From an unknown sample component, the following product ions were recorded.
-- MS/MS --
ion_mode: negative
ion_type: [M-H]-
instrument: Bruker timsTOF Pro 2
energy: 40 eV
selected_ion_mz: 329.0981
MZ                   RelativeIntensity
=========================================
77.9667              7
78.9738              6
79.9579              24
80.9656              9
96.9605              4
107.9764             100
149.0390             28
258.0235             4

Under [M-H]-, neutral M equals 329.0981 + 1.0073 = 330.1054 Da.
Accurate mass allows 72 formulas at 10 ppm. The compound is C14H19FN2O4S (+1.3 ppm, 6 rings plus double bonds).
Assign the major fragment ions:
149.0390 C4H9N2O2S-, loss of C10H9FO2
96.9605 HO4S-, loss of C14H17FN2
79.9579 O3S-, loss of C14H18FN2O
78.9738 HNO2S-, loss of C14H17FNO2
77.9667 NO2S-, loss of C14H18FNO2
Annotated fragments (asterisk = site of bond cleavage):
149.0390 *NS(=O)(=O)N1CCCC1
78.9738 *NS(*)(=O)=O
77.9667 *NS(*)(=O)=O
Compound: O=C(O)C(CNS(=O)(=O)N1CCCC1)Cc1cccc(F)c1; Formula: C14H19FN2O4S
